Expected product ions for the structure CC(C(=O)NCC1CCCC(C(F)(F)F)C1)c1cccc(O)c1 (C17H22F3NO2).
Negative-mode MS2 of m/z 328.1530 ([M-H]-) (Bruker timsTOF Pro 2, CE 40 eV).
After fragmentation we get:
106.042[6] = C7H6O- / 119.050[16] = C8H7O- / 121.065[100] = C8H9O-
CCS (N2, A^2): 174.2
